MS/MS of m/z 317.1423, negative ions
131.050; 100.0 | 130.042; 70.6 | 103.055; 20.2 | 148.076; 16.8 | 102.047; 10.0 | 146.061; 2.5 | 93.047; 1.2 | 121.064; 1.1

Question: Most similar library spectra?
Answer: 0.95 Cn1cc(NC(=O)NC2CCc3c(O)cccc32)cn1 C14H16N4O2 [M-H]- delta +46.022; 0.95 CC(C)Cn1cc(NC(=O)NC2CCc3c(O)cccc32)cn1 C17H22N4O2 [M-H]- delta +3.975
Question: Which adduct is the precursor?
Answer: [M-H]-
Question: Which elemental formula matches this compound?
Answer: C16H19FN4O2
Question: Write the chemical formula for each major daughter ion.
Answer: 148.076 C9H10NO-, 131.050 C9H7O-, 103.055 C8H7-
Question: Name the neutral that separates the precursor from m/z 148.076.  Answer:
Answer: C7H8FN3O
Question: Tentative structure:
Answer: O=C(NCc1cnn(CCF)c1)NC1CCc2c(O)cccc21
Question: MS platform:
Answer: Bruker timsTOF Pro 2
Question: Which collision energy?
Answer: 60 eV
Question: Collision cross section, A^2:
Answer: 169.2
